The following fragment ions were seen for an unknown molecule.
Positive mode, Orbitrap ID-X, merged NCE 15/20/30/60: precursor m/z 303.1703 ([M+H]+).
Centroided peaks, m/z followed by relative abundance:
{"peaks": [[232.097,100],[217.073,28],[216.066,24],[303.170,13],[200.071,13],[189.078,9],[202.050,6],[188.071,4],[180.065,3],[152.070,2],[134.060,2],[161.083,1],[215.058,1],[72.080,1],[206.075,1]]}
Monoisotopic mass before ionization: 302.1630. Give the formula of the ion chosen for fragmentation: C17H23N2O3+. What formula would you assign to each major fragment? 232.097 C13H14NO3+; 217.073 C12H11NO3+; 216.066 C12H10NO3+; 200.071 C12H10NO2+; 189.078 C11H11NO2+. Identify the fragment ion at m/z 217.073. C12H11NO3+. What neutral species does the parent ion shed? C4H9N (pyrrolidine) to 232.097. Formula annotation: C17H22N2O3. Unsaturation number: 8. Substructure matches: methoxy; tertiary amine; benzene ring; pyridine; pyrrolidine. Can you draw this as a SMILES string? COc1ccc(OC)c2c(=O)c(CN3CCCC3)c(C)[nH]c12.
